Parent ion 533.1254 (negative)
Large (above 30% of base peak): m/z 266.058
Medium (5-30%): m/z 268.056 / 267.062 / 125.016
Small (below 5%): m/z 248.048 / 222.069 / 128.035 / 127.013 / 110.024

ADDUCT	[2M-H]-
FORMULA	C13H14ClNO3
FRAGMENTS	266.058 C13H13ClNO3-; 248.048 C13H11ClNO2-; 222.069 C12H13ClNO-; 125.016 C7H6Cl-
GROUPS	carboxylic acid; amide; benzene ring; aryl chloride
SMILES	O=C(O)C1CC1C(=O)NCCc1ccccc1Cl
INSTRUMENT	Bruker timsTOF Pro 2
COLLISION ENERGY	40 eV
CCS	234.1
